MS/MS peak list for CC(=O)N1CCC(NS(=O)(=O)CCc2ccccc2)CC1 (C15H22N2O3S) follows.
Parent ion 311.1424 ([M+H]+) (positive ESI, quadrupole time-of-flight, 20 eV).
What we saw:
strong (>30%): 84.082 [C5H10N+] 126.092 [C7H12NO+] 311.143 [C15H23N2O3S+]
medium (5-30%): 105.071 [C8H9+] 269.132 [C13H21N2O2S+]
